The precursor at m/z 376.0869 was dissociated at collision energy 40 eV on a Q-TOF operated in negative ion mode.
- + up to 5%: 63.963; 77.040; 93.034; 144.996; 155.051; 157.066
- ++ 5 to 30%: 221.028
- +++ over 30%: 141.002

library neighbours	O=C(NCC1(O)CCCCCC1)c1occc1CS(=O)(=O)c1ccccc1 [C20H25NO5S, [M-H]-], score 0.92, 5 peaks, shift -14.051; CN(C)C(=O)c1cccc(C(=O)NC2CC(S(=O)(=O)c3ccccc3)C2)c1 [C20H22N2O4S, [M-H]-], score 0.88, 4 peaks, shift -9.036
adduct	[M-H]-
formula	C18H19NO6S
fragments	221.028 C11H9O3S-, 141.002 C6H5O2S-, 77.040 C6H5-
rdbe	10
smiles	O=S(=O)(Cc1ccoc1C(=O)N1CCCC(C(=O)O)C1)c1ccccc1
